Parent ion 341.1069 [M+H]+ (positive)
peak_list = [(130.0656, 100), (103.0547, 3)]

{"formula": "C17H16N4O2S", "smiles": "O=S(=O)(c1cccnc1)N1CC(n2cccn2)Cc2ccccc21", "instrument": "Bruker timsTOF Pro 2", "collision_energy": "60 eV", "ccs": "172.1"}
